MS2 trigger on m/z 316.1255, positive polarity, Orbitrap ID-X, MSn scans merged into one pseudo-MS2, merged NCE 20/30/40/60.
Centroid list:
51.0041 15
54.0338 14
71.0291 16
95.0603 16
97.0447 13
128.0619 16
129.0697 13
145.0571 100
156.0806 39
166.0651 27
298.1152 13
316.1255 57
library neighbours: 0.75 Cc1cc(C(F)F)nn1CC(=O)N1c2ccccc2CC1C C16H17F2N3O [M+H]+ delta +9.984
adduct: [M+H]+
formula: C17H15F2N3O
precursor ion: C17H16F2N3O+
fragments: 166.0651 C12H8N+, 156.0806 C11H10N+, 145.0571 C6H7F2N2+, 95.0603 C5H7N2+, 51.0041 CHF2+
rdbe: 11
smiles: Cc1cc(C(F)F)nn1CC(=O)Nc1cccc2ccccc12
